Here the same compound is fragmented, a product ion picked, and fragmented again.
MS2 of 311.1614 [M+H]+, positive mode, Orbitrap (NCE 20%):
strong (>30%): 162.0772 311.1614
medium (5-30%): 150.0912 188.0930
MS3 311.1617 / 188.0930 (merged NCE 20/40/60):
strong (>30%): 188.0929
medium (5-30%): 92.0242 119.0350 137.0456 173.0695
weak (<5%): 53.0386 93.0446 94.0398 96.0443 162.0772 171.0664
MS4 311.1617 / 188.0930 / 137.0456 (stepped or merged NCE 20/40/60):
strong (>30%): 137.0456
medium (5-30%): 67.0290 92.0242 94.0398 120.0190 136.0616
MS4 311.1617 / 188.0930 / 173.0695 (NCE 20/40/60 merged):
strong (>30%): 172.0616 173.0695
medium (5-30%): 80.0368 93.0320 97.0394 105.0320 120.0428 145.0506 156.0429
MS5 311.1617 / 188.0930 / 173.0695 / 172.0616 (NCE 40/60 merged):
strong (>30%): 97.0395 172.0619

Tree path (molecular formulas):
C16H19N6O+, minus C7H9NO gives C9H10N5+, minus CH3 gives C8H7N5+, minus H gives C8H6N5+
What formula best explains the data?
C16H18N6O
What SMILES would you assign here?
COc1ccccc1N1CCN(c2ncc(C#N)c(N)n2)CC1
What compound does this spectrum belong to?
4-amino-2-[4-(2-methoxyphenyl)-1-piperazinyl]-5-pyrimidinecarbonitrile
